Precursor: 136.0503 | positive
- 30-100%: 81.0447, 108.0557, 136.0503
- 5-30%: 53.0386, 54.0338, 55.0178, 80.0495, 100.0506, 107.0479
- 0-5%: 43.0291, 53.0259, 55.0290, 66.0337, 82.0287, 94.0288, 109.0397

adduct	[M+H]+
candidate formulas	C6H5N3O (-1.8 ppm)
formula	C6H5N3O
neutral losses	CO (carbon monoxide) to 108.0557
class	Azoles
smiles	n1cnc(-c2ccco2)[nH]1
name	3-(furan-2-yl)-1H-1,2,4-triazole
instrument	Orbitrap ID-X
collision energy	NCE 20/45/60 merged
